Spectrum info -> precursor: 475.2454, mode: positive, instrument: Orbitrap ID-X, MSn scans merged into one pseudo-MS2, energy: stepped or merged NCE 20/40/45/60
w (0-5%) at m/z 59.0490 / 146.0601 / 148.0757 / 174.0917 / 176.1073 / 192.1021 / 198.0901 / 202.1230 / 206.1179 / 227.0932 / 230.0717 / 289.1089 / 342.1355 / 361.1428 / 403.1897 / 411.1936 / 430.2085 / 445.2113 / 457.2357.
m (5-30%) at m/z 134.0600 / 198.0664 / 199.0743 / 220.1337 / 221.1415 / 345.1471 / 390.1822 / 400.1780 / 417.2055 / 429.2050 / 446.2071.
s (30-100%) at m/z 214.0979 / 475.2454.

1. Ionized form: [M+H]+
2. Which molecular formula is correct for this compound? C26H30N6O3
3. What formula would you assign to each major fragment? 446.2071 C24H26N6O3+, 417.2055 C23H25N6O2+, 400.1780 C23H22N5O2+, 345.1471 C19H17N6O+, 221.1415 C13H19NO2+, 220.1337 C13H18NO2+, 214.0979 C12H12N3O+, 134.0600 C8H8NO+
4. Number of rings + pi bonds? 15
5. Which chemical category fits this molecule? Organoheterocyclic compounds > Piperidines > Phenylpiperidines
6. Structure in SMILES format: n1c(Nc2ccc(N3CCC(O)CC3)cc2OCC)ncc2c1N(C)c1ccccc1C(=O)N2C
7. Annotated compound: XMD8-92
